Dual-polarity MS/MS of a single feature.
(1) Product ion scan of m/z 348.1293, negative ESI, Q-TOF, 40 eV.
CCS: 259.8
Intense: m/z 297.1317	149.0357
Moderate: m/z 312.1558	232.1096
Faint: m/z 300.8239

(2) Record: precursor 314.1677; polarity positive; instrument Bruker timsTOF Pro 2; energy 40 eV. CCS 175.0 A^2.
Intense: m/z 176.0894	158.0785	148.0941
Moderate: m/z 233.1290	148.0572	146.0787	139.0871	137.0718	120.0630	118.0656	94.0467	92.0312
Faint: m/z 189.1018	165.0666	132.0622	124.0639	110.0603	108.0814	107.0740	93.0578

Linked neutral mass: 313.1599 from 348.1293 as [M+Cl]-, 313.1604 from 314.1677 as [M+H]+
1. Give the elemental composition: C15H21F2N3O2
2. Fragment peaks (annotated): from the [M+H]+ precursor, 233.1290 C13H17N2O2+, 176.0894 C8H12F2NO+, 158.0785 C8H10F2N+, 148.0941 C7H12F2N+, 120.0630 C5H8F2N+
3. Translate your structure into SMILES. COc1ccc(NC(=O)C2CCN(CC(F)F)CC2)c(C)n1
